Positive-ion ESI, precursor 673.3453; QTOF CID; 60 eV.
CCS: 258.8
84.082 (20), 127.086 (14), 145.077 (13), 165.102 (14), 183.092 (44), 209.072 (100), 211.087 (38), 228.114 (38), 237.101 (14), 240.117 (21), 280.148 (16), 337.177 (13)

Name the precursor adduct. [2M+H]+
What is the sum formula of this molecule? C18H20N6O
Formula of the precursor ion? C36H41N12O2+
Connectivity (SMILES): Cc1c(C(=O)N2CCC(CN)C2)nnn1-c1cccc2ncccc12
Which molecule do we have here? 1-{1-[5-methyl-1-(quinolin-5-yl)-1H-1,2,3-triazole-4-carbonyl]pyrrolidin-3-yl}methanamine
